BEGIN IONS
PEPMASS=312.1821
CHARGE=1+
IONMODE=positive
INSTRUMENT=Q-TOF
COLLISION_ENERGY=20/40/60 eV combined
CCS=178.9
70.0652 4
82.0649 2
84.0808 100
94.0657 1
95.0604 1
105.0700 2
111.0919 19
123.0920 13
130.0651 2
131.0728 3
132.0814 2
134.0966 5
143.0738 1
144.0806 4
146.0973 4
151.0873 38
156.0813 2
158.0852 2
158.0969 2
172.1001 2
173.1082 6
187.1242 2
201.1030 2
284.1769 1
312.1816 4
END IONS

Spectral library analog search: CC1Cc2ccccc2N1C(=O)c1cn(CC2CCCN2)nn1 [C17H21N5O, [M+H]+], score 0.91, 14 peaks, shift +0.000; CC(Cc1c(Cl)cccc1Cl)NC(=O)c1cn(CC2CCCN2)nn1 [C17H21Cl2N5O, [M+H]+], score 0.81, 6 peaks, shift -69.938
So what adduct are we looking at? [M+H]+
Neutral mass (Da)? 311.1746
Formulas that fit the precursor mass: C17H21N5O (+0.7 ppm), C14H30FNOS2 (-1.5 ppm), C12H21F4N5 (+4.9 ppm), C17H26FNOS (+9.4 ppm); 20 CHNOPSFCl formulas within 10 ppm
Composition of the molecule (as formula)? C17H21N5O
Formula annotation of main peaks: 144.0806 C10H10N+; 134.0966 C9H12N+; 131.0728 C9H9N+; 84.0808 C5H10N+; 70.0652 C4H8N+
Which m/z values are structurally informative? 70.0652 = pyrrolinium (proline/pyrrolidine immonium)
SMILES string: Cc1ccc2c(c1)CCN2C(=O)c1cn(CC2CCCN2)nn1
